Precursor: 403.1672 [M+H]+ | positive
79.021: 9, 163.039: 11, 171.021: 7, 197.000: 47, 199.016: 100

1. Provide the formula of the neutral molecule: C23H27ClO4
2. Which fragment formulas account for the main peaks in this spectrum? 199.016 C9H8ClO3+; 197.000 C9H6ClO3+; 171.021 C8H8ClO2+; 163.039 C9H7O3+
3. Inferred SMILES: CC(C=CC1(C)C(C)C=CC(=O)C1C)=CCc1c(O)c(Cl)c(C)c(C=O)c1O
4. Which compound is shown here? Ilicicolin E
5. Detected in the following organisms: Neonectria ditissima
6. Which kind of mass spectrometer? Orbitrap ID-X
7. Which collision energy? NCE 60%
